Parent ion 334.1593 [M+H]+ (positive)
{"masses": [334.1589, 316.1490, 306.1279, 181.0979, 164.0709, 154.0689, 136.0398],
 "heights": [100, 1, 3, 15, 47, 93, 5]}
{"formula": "C17H23N3O2S", "fragments": "306.1279 C15H20N3O2S+, 181.0979 C9H13N2O2+, 164.0709 C9H10NO2+, 154.0689 C8H12NS+, 136.0398 C7H6NO2+", "smiles": "c1(C)ccc(C(=O)NCCc2nc(CC)c(C)s2)c(OCC)n1", "instrument": "Bruker timsTOF Pro 2", "collision_energy": "20 eV", "ccs": "181.6"}
